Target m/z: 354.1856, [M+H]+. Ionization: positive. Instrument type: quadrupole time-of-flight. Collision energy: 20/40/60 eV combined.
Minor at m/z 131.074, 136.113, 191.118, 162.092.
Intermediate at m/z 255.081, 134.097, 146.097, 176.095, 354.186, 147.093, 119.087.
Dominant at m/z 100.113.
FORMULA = C17H27N3O3S
FRAGMENTS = 255.081 C11H15N2O3S+, 176.095 C10H12N2O+, 147.093 C6H15N2S+, 146.097 C10H12N+, 134.097 C9H12N+, 131.074 C9H9N+, 119.087 C9H11+, 100.113 C6H14N+
SMILES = Cc1cc(C)c(NC(=O)CNS(=O)(=O)N2CCC(C)CC2)c(C)c1
